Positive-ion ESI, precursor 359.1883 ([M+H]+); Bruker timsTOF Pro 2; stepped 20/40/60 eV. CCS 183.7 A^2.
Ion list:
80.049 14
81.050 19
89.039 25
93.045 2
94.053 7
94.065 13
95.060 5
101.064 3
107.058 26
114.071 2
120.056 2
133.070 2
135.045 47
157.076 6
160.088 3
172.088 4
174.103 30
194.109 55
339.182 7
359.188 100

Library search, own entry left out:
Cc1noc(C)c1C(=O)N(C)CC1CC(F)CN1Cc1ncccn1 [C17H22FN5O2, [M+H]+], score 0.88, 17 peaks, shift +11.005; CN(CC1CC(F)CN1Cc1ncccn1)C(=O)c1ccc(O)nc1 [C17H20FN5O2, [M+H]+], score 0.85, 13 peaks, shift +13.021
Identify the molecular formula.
C19H23FN4O2
What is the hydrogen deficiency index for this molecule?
10
Present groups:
amide; alcohol; tertiary amine; benzene ring; pyrrolidine; pyrimidine
Best-matching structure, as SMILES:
CN(CC1CC(F)CN1Cc1ncccn1)C(=O)c1cccc(CO)c1
